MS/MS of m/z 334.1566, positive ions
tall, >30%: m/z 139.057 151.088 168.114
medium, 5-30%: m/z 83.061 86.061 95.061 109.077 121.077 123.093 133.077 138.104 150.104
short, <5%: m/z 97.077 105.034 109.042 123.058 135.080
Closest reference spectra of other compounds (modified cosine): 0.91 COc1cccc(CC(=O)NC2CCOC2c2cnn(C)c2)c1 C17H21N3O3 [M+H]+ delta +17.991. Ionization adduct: [M+H]+. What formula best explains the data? C17H20FN3O3. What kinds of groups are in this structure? amide, methoxy, benzene ring, pyrazole, aryl fluoride. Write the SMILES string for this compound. COc1ccc(CC(=O)NC2CCOC2c2ccnn2C)cc1F. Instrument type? Bruker timsTOF Pro 2. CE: 40 eV. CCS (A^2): 178.9.
